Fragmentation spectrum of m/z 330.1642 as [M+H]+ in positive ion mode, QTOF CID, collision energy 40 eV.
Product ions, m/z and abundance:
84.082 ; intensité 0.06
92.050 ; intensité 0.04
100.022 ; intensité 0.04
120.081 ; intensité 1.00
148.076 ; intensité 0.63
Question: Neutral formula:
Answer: C18H23N3OS
Question: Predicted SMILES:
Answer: Cc1csc(C2CCCCN2C(=O)CCCc2ccccn2)n1
